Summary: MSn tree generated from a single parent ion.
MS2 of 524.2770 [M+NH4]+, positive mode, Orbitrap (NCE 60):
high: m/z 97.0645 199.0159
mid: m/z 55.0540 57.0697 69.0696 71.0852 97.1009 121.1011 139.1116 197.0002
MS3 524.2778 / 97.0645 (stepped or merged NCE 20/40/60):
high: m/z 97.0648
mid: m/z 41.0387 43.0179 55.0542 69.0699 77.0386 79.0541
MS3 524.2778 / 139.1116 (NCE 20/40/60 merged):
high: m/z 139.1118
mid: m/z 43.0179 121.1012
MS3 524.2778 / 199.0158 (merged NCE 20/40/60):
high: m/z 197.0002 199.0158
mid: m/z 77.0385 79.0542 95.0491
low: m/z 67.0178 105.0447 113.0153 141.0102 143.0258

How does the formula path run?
C28H43ClNO6+, minus C22H34ClNO5 gives C6H9O+
C28H43ClNO6+, minus C19H28ClNO5 gives C9H15O+
C28H43ClNO6+, minus C19H35NO3 gives C9H8ClO3+
{"formula": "C28H39ClO6", "name": "Cylindrol A4", "smiles": "O(C(=O)CC(C)C)C(CC1(C)C(C)CCC(=O)C1C)C(C)=CCc1c(O)c(Cl)c(C)c(C=O)c1O"}
